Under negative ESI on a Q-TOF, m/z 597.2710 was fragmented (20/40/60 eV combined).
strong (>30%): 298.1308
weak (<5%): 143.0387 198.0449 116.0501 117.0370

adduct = [2M-H]-
formula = C15H17N5O2
smiles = CN1CCCN(C(=O)c2nn[nH]c2-c2ccccc2)CC1=O
name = 1-methyl-4-(5-phenyl-1H-1,2,3-triazole-4-carbonyl)-1,4-diazepan-2-one
